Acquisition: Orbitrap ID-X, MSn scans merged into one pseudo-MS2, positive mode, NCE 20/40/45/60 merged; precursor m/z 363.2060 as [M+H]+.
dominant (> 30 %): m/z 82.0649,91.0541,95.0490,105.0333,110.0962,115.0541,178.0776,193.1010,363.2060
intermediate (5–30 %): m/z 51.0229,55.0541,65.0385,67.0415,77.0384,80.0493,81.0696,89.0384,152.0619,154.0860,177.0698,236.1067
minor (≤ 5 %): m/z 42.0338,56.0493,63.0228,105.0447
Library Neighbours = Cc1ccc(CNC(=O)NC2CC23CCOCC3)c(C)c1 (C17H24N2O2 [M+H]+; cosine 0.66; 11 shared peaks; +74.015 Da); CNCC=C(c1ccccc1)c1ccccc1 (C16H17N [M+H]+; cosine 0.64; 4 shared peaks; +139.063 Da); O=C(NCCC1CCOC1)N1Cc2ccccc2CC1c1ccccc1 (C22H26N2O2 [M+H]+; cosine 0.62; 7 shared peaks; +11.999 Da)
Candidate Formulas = C15H30N4O4S (-0.1 ppm), C23H26N2O2 (-1.9 ppm), C17H31ClN2O4 (+4.1 ppm), C21H25F3N2 (+4.8 ppm); 21 CHNOPSFCl formulas within 5 ppm
Formula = C23H26N2O2
Fragments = 193.1010 C15H13+; 178.0776 C14H10+; 115.0541 C9H7+; 110.0962 C7H12N+; 82.0649 C5H8N+
Name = Solifenacin
Smiles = c1cccc(C2c3ccccc3CCN2C(=O)OC2CN3CCC2CC3)c1
